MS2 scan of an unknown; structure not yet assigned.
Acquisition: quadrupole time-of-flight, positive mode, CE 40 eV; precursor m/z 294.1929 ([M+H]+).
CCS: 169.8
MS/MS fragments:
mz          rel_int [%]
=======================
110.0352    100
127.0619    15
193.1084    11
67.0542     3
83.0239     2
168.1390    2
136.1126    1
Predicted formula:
C14H23N5O2
Annotated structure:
O(C)C1CCN(C2CCCC2NC(=O)c2cnn(C)n2)C1
